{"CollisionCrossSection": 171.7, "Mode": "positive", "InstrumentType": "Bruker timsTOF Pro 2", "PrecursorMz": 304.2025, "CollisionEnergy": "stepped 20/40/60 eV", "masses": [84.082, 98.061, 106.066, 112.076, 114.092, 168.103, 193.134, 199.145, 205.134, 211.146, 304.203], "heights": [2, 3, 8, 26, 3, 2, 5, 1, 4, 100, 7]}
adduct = [M+H]+
precursor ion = C17H26N3O2+
fragments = 211.146 C11H19N2O2+; 112.076 C6H10NO+; 106.066 C7H8N+
formula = C17H25N3O2
smiles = O=C(N1CCCC1)C1(O)CCCN(CCc2ccncc2)C1
